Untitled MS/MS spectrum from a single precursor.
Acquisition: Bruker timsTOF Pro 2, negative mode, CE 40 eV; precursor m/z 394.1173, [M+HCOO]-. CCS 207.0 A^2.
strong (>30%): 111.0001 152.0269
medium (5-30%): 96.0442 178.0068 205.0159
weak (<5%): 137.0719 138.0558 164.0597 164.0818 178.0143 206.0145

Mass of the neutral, [M+HCOO]- basis: 394.1173 - 44.9982 = 349.1191 Da
79 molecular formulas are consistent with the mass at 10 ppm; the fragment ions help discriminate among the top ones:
C16H20N3O4P -0.1 ppm, 100%
C17H20ClN3O3 -0.6 ppm, 100%
C15H16FN5O4 +1.3 ppm, 100%
C12H17F2N5O5 -1.9 ppm, 100%
C18H15F4N3 -3.2 ppm, 100%
NOTE: C17H20ClN3O3 and C18H15F4N3 tie on coverage -> reporting C17H20ClN3O3 (-0.6 ppm, RDBE 9)
The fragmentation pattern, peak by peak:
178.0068 C9H5ClNO-, loss of C9H16N2O4
152.0269 C8H7ClN-, loss of C10H14N2O5
111.0001 C6H4Cl-, loss of C12H17N3O5
96.0442 C5H6NO-, loss of C13H15ClN2O4
Note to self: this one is COCC(NC(=O)Nc1c(C)noc1C1CC1)c1ccc(Cl)cc1, C17H20ClN3O3.
